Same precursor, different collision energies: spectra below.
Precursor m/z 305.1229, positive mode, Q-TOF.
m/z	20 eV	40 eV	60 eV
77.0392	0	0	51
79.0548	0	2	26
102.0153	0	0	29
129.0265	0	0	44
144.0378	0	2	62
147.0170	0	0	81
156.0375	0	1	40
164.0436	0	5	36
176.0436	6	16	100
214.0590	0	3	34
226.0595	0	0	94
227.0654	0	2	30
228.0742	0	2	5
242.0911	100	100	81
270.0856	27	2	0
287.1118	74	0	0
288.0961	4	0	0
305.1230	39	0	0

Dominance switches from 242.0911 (C11H11F3N3+) to 176.0436 (C6H5F3N3+) across the collision energy range.
Adduct	[M+H]+
Fragments	287.1118 C12H14F3N4O+, 270.0856 C12H11F3N3O+, 242.0911 C11H11F3N3+, 226.0595 C10H7F3N3+, 214.0590 C9H7F3N3+, 176.0436 C6H5F3N3+, 164.0436 C5H5F3N3+, 147.0170 C5H2F3N2+
Formula	C12H15F3N4O2
Smiles	NC(=O)CC1(O)CCCN(c2nccc(C(F)(F)F)n2)C1
